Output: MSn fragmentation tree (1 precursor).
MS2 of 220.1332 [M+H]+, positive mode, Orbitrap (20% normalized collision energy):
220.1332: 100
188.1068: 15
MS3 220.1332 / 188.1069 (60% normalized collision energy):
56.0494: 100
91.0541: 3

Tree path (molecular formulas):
C13H18NO2+, minus CH4O gives C12H14NO+
FORMULA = C13H17NO2
SMILES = COC(=O)c1cccc(C2CCNCC2)c1
